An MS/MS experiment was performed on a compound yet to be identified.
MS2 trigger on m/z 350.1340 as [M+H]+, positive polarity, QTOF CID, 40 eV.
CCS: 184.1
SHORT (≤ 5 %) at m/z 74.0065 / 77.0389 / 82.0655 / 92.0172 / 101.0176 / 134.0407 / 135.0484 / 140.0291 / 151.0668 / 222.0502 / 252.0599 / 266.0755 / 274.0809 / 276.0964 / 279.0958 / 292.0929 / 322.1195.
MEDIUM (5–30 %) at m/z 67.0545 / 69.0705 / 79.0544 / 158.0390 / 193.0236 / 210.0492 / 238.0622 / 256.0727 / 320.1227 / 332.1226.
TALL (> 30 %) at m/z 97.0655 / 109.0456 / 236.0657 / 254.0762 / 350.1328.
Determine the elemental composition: C17H20FN3O2S. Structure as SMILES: Fc1ccc(Cc2nnc(N3CCOC4(CCOCC4)C3)s2)cc1.
